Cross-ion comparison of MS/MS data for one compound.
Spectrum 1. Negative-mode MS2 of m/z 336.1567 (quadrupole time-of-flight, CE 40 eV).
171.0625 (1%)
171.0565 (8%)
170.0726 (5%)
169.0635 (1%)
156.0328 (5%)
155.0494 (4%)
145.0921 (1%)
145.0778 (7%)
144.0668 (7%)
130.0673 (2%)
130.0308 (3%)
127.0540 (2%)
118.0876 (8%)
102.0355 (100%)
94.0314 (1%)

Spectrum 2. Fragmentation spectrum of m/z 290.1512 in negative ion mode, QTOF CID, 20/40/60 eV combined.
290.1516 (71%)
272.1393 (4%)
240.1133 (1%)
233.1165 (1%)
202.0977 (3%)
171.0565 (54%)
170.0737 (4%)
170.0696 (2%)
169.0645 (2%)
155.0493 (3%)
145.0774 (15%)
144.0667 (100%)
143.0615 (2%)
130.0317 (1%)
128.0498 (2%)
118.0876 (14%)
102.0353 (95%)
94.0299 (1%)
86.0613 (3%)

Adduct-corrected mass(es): 291.1585 from 336.1567 as [M+HCOO]-, 291.1585 from 290.1512 as [M-H]-.
FORMULA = C15H21N3O3
FRAGMENTS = from the [M+HCOO]- precursor, 171.0565 C10H7N2O-; 145.0778 C9H9N2-; 144.0668 C6H10NO3-; 118.0876 C5H12NO2-; 102.0355 C7H4N-
SMILES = COCC(C)(O)CNC(=O)NC(C)c1cccc(C#N)c1
NAME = 1-[1-(3-cyanophenyl)ethyl]-3-(2-hydroxy-3-methoxy-2-methylpropyl)urea
